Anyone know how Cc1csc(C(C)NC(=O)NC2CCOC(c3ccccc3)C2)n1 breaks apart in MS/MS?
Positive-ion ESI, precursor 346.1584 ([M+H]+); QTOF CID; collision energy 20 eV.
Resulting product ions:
74.0603 8
117.0702 28
126.0376 100
143.0641 100
161.0966 4
169.0434 72
171.0407 4
178.1226 3
186.0698 7
242.0953 4
346.1585 13
Ion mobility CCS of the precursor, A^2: 188.4
